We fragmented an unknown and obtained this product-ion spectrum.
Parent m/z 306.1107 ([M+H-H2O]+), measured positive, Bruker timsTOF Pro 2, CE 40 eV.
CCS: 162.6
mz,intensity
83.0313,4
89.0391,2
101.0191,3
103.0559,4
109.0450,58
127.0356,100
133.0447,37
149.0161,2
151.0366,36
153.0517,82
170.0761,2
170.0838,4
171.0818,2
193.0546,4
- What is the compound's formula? C17H16F3NO2
- Structure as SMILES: O=C(Cc1ccccc1F)NCC(O)Cc1ccc(F)cc1F
